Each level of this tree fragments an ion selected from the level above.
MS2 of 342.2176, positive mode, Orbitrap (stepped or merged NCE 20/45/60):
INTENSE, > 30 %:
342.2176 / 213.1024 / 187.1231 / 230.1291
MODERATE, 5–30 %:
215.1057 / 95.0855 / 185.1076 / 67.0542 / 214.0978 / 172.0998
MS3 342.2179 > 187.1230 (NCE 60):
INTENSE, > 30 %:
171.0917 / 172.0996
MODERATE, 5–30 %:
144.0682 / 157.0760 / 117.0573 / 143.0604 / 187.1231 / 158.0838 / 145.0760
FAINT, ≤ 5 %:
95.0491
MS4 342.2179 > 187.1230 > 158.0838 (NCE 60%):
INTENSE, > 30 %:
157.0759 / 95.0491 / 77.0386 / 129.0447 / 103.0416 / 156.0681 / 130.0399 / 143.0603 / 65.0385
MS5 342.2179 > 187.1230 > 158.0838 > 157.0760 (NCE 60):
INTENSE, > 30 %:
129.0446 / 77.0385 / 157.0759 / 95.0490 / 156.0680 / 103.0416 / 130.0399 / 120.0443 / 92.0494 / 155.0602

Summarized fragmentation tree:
C20H28N3O2+ -(C8H13NO2)-> C12H15N2+ -(C2H5)-> C10H10N2+ -(H)-> C10H9N2+
1. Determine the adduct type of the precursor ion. [M+H]+
2. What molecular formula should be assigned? C20H27N3O2
3. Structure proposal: CCc1nc2ccc(C(=O)NC3CCC(CO)CC3)cc2nc1CC
